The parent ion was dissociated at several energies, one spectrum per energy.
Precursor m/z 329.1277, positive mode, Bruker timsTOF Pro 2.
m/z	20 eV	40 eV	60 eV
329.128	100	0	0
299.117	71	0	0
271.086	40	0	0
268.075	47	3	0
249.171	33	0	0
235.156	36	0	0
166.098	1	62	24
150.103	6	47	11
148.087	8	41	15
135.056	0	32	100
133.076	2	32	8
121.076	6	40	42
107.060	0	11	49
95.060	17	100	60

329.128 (C13H21N4O4S+) dominates at low energy and 135.056 (C7H7N2O+) at high energy.
adduct	[M+H]+
fragments	299.117 C12H19N4O3S+, 271.086 C10H15N4O3S+, 268.075 C11H14N3O3S+, 166.098 C8H12N3O+, 150.103 C8H12N3+, 148.087 C8H10N3+, 135.056 C7H7N2O+, 133.076 C8H9N2+
formula	C13H20N4O4S
smiles	CNC(=O)C1CN(S(=O)(=O)C2COC2)CC1c1cnn(C)c1
